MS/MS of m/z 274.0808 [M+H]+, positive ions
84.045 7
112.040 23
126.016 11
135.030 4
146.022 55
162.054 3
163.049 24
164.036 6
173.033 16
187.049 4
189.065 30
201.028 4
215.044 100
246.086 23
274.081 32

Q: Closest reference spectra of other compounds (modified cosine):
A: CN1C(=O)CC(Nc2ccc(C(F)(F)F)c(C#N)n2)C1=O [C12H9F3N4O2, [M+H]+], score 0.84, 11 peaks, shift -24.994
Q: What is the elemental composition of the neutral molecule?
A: C11H10F3N3O2
Q: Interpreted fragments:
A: 215.044 C9H6F3N2O+; 163.049 C6H6F3N2+; 146.022 C6H3F3N+
Q: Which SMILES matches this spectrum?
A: CN1C(=O)CC(Nc2ccc(C(F)(F)F)cn2)C1=O
Q: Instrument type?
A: Bruker timsTOF Pro 2
Q: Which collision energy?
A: stepped 20/40/60 eV
